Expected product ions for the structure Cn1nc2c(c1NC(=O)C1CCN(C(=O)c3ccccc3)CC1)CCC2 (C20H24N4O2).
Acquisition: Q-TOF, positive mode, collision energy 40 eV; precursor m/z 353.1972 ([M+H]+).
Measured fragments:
| m/z | rel. int. | ion |
|---|---|---|
| 105.034 | 100 | C7H5O+ |
| 138.103 | 27 | C7H12N3+ |
| 77.039 | 18 | C6H5+ |
| 188.108 | 7 | C12H14NO+ |
CCS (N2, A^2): 180.9
